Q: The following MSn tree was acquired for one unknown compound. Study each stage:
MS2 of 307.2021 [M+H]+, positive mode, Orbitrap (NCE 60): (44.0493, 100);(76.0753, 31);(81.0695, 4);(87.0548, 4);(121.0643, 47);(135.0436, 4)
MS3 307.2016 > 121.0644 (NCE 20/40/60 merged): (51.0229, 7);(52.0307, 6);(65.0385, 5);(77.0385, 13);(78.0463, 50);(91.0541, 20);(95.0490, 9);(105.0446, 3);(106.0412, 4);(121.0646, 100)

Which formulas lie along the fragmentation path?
C17H27N2O3+ -(C9H18N2O2)-> C8H9O+
1. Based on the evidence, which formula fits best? C17H26N2O3
2. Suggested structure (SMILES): COCCNC(=O)NCC1(c2ccc(OC)cc2)CCCC1
